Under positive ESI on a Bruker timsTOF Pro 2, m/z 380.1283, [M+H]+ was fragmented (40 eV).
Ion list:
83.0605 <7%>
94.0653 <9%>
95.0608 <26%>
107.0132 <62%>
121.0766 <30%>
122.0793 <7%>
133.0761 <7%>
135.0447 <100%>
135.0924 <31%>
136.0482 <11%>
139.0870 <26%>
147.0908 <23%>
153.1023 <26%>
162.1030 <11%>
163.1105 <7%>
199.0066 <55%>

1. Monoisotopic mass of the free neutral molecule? 379.1202
2. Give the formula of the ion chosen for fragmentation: C17H22N3O5S+
3. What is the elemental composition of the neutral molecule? C17H21N3O5S
4. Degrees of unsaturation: 9
5. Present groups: alcohol, sulfonamide, benzene ring, pyrrolidine, pyrazole
6. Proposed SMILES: Cn1cc(C2CN(S(=O)(=O)c3cccc4c3OCCO4)CC2CO)cn1
